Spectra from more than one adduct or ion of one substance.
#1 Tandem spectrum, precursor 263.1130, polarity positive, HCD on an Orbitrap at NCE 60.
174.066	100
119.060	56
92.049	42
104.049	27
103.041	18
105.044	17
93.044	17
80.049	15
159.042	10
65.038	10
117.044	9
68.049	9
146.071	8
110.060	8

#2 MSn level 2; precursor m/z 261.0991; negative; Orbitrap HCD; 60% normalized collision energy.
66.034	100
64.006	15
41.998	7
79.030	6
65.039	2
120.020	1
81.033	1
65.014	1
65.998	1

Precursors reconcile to 262.1057 from 263.1130 as [M+H]+; 262.1064 from 261.0991 as [M-H]-.
{"formula": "C12H14N4O3", "fragments": "from the [M+H]+ precursor, 174.066 C9H8N3O+; 159.042 C8H5N3O+; 117.044 C7H5N2+; 93.044 C5H5N2+; 68.049 C4H6N+", "smiles": "CC(NC(=O)c1cnn(C)c1-n1cccc1)C(=O)O"}
